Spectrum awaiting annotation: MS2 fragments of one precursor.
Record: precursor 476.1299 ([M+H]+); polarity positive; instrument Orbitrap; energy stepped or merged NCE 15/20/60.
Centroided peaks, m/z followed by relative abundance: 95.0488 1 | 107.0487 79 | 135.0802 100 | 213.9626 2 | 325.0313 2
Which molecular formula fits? C22H25N3O5S2
Anyone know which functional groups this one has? amide, sulfonamide, benzene ring, piperidine, thiazole
SMILES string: c1(OCC)ccc(CNC(=O)C2CCN(S(=O)(=O)c3ccc4[nH]c(=O)sc4c3)CC2)cc1
Q: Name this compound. N-[(4-ETHOXYPHENYL)METHYL]-1-[(2-OXO-2,3-DIHYDRO-1,3-BENZOTHIAZOL-6-YL)SULFONYL]PIPERIDINE-4-CARBOXAMIDE
